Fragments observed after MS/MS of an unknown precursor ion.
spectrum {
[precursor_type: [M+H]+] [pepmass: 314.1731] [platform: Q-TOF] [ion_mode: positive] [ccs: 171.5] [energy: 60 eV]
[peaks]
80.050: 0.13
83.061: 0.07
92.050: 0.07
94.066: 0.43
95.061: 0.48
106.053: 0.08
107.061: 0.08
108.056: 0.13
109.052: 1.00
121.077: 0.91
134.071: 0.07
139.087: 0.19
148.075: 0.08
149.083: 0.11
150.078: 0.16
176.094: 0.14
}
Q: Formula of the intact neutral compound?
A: C15H19N7O
Q: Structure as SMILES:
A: Cc1cnn(CC2CN(c3cc(C)nc4ncnn34)CCO2)c1
